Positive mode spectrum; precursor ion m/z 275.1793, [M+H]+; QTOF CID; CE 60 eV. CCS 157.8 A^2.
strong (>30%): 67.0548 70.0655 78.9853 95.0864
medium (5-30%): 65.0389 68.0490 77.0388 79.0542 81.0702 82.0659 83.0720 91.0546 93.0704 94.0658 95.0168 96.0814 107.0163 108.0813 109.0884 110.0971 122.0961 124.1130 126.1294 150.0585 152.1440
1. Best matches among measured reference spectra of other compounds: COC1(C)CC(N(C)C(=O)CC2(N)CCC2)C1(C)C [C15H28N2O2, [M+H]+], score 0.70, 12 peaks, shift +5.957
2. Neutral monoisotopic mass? 274.1715
3. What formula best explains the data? C13H26N2O2S
4. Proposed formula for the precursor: C13H27N2O2S+
5. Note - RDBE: 2
6. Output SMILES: CN1CCN(CCS(C)(=O)=O)C2(CCCCC2)C1
